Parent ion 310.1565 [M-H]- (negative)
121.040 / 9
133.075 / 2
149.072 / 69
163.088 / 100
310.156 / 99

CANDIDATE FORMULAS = C10H23ClFN7O (+0.4 ppm), C18H21N3O2 (+1.3 ppm), C10H26ClN7S (-6.8 ppm); 26 CHNOPSFCl formulas within 10 ppm
FORMULA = C18H21N3O2
PRECURSOR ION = C18H20N3O2-
SMILES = Cc1ccc(C)c(NC(=O)Cn2cnc3c(c2=O)CCCC3)c1
INSTRUMENT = Bruker timsTOF Pro 2
COLLISION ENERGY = stepped 20/40/60 eV
CCS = 182.9
